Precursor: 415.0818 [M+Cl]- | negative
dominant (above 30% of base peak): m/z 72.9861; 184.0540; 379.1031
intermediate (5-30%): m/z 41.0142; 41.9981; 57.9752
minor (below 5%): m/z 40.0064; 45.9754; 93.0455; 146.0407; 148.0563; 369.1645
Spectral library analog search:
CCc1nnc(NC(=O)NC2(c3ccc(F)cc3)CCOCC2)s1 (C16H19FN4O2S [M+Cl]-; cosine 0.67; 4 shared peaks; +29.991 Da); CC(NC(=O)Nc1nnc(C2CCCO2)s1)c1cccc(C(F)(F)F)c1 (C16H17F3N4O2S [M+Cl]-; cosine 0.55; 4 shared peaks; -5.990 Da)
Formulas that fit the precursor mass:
C25H14F2N2 (-0.3 ppm), C17H18F2N4O2S (+1.4 ppm), C9H23ClFN6O5P (-4.2 ppm); 72 CHNOPSFCl formulas within 5 ppm
What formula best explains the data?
C17H18F2N4O2S
Q: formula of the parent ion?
C17H18ClF2N4O2S-
Annotated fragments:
379.1031 C17H17F2N4O2S-; 41.9981 CNO-; 41.0142 CHN2-
Structure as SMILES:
O=C(Nc1nnc(C2CCOCC2)s1)NC1CC1c1c(F)cccc1F
Instrument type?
Orbitrap ID-X, MSn scans merged into one pseudo-MS2
Which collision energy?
stepped or merged NCE 15/20/40/60
